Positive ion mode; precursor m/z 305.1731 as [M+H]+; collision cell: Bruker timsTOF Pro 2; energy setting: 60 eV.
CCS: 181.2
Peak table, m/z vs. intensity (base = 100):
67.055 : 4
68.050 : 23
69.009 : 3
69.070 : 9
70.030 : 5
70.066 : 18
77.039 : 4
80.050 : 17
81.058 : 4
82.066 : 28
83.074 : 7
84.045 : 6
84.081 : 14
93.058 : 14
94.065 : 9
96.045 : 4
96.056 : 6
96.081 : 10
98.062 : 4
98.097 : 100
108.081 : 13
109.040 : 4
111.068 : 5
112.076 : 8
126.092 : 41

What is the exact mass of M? 304.1648. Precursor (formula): C14H21N6O2+. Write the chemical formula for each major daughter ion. 126.092 C7H12NO+; 98.097 C6H12N+; 93.058 C6H7N+; 84.081 C5H10N+; 82.066 C5H8N+; 80.050 C5H6N+; 70.066 C4H8N+; 68.050 C4H6N+. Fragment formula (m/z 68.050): C4H6N+. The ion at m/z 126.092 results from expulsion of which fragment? C7H9N5O. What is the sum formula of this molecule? C14H20N6O2. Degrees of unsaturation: 8. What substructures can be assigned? tertiary amine; morpholine. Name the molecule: (2R,6R)-2-(3-cyclopropyl-1,2,4-oxadiazol-5-yl)-6-methyl-4-[2-(1H-1,2,4-triazol-1-yl)ethyl]morpholine. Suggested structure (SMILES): CC1CN(CCn2cncn2)CC(c2nc(C3CC3)no2)O1.
